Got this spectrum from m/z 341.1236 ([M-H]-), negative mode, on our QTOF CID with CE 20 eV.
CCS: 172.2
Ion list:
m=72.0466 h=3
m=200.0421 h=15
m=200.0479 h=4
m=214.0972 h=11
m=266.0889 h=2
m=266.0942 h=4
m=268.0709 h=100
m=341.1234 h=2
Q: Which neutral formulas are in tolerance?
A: C10H23FN6O2S2 (+0.2 ppm), C10H15FN10O3 (-1.1 ppm), C15H17F3N4O2 (+1.5 ppm), C13H23FO9 (-5.1 ppm), C12H26N2O5S2 (+7.5 ppm); 68 CHNOPSFCl formulas within 10 ppm
Q: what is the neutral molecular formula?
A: C15H17F3N4O2
Q: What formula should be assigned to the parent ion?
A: C15H16F3N4O2-
Q: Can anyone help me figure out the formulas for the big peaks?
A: 268.0709 C12H9F3N3O-; 214.0972 C12H12N3O-; 200.0421 C8H5F3N3-
Q: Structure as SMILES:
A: C1CCC(O)(CC(=O)NC)CN1c1nc(C(F)(F)F)ccc1C#N
